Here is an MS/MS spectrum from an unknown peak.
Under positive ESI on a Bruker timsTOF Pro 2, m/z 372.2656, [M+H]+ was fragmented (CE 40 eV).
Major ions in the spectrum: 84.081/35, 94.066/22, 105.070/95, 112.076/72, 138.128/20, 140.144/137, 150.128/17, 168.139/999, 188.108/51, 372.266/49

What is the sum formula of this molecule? C22H33N3O2. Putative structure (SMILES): CC(C)CN1CCC(C(=O)NCc2ccccc2CN2CCCC2=O)CC1. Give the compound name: 1-(2-methylpropyl)-N-({2-[(2-oxopyrrolidin-1-yl)methyl]phenyl}methyl)piperidine-4-carboxamide.
